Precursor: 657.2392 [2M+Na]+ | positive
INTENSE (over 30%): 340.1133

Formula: C15H18F3NO3
Instrument: Bruker timsTOF Pro 2
Collision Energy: 20/40/60 eV combined
Ccs: 238.9
